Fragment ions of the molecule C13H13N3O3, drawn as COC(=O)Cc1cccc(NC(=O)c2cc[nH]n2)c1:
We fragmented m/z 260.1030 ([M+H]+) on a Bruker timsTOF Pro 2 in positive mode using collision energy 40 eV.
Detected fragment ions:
strong (>30%): 95.024 [C4H3N2O+]
medium (5-30%): 145.077 200.083 [C11H10N3O+] 173.072 182.071 [C11H8N3+]
weak (<5%): 172.087 [C10H10N3+] 155.061 157.076
